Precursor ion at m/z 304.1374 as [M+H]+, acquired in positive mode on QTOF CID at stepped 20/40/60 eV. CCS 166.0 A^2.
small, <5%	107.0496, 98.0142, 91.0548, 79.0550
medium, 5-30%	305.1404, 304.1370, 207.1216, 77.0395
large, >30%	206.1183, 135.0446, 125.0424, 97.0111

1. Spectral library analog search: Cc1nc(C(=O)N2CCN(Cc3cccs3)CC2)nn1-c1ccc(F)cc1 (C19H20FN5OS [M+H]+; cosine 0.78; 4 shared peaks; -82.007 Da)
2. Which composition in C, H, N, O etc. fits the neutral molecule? C17H21NO2S
3. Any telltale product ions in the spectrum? 91.0548 = benzyl/tropylium, 77.0395 = phenyl
4. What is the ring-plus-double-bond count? 8
5. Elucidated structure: CCN(Cc1cccc(C(=O)O)c1)C(C)Cc1ccsc1
